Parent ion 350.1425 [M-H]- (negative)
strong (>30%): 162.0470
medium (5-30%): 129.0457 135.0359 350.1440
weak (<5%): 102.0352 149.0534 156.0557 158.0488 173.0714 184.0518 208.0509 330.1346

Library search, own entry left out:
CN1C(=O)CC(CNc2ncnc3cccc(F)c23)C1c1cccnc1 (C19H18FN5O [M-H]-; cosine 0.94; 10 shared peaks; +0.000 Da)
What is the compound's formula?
C19H18FN5O
SMILES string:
CN1C(=O)CC(CNc2ncnc3cccc(F)c23)C1c1ccncc1
Instrument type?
Bruker timsTOF Pro 2
Energy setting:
40 eV
Collision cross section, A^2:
183.1
